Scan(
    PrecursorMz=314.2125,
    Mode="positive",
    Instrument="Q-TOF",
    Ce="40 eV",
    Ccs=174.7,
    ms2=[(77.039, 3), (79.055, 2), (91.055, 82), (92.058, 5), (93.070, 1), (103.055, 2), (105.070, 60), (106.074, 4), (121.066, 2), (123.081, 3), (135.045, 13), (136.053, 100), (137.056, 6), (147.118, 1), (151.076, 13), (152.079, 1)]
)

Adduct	[M+H]+
Neutral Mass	313.2042
Precursor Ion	C20H28NO2+
Fragments	151.076 C9H11O2+; 136.053 C8H8O2+; 135.045 C8H7O2+; 105.070 C8H9+; 91.055 C7H7+
Diagnostic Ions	91.055 = benzyl/tropylium; 77.039 = phenyl
Formula	C20H27NO2
Rdbe	8
Groups	methoxy; secondary amine; benzene ring
Smiles	COc1cccc(CNC(c2ccccc2)C(C)(C)C)c1OC
